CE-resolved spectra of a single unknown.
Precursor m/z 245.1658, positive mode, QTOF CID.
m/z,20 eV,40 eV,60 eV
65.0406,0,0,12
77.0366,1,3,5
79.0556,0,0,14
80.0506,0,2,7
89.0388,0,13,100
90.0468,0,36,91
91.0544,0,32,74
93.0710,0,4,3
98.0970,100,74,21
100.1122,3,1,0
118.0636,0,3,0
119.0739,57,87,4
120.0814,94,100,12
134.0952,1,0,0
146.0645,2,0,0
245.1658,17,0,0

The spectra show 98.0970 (C6H12N+) as the strongest signal at low energy, with 89.0388 (C7H5+) taking its place at high energy.
The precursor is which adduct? [M+H-H2O]+. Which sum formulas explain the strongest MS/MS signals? 120.0814 C8H10N+; 119.0739 C8H9N+; 98.0970 C6H12N+; 91.0544 C7H7+; 90.0468 C7H6+; 89.0388 C7H5+; 79.0556 C6H7+; 65.0406 C5H5+. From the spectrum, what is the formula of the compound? C15H22N2O2. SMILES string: O=C(CNc1cccc(CO)c1)N1CCCCCC1.
